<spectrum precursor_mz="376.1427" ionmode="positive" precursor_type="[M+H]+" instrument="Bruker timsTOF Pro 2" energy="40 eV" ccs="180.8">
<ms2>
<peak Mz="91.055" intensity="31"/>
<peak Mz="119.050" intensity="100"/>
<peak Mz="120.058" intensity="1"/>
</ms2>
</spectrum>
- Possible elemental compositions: C14H19F2N5O5 (0.0 ppm), C10H15F6N9 (-0.1 ppm), C18H14FN9 (-0.5 ppm), C19H22ClN3O3 (+1.2 ppm), C20H17N5O3 (+6.1 ppm); 98 CHNOPSFCl formulas within 10 ppm
- Elemental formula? C19H22ClN3O3
- Groups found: amide, benzene ring, piperidine, aryl chloride
- Known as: N-{1-[2-(5-chloro-3-methyl-1,2-oxazol-4-yl)acetyl]piperidin-4-yl}-2-methylbenzamide
- What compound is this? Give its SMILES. Cc1ccccc1C(=O)NC1CCN(C(=O)Cc2c(C)noc2Cl)CC1
